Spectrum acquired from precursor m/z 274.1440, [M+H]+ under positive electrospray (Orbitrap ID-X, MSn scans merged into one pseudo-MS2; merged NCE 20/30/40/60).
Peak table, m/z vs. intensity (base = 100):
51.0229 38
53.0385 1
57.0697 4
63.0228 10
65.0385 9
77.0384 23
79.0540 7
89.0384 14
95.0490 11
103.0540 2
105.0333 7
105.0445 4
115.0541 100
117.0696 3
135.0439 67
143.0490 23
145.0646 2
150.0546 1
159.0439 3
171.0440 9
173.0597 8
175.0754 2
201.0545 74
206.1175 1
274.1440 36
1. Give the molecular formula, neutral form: C16H19NO3
2. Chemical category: Benzodioxoles
3. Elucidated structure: CC(C)CNC(=O)C=CC=Cc1ccc2c(c1)OCO2
4. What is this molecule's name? Piperlonguminine
